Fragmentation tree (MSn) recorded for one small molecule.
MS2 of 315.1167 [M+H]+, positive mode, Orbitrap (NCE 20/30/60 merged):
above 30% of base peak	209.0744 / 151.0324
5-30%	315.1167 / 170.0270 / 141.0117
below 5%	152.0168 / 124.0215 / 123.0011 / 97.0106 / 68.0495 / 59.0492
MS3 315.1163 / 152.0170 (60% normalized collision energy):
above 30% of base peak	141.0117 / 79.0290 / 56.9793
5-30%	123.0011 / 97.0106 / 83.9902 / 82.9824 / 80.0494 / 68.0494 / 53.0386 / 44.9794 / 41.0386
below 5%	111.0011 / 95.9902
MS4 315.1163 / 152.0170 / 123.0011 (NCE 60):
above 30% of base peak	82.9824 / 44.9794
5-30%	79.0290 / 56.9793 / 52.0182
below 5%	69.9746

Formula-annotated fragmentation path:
C17H19N2O2S+, minus C10H13NO gives C7H6NOS+
1. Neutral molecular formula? C17H18N2O2S
2. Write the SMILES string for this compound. CC1COc2ccccc2CN1C(=O)c1csc(C2CC2)n1
3. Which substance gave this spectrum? 4-(2-cyclopropyl-1,3-thiazole-4-carbonyl)-3-methyl-2,3,4,5-tetrahydro-1,4-benzoxazepine
